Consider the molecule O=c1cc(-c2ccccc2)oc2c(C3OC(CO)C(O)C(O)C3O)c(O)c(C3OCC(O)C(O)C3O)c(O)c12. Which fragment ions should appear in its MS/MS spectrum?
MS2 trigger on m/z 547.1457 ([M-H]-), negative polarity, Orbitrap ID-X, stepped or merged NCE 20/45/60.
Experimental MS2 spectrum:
280.0730 153 C17H12O4-
281.0808 394 C17H13O4-
309.0760 269 C18H13O5-
321.0757 85 C19H13O5-
337.0713 999 C19H13O6-
349.0711 152 C20H13O6-
367.0818 671 C20H15O7-
547.1453 364 C26H27O13-
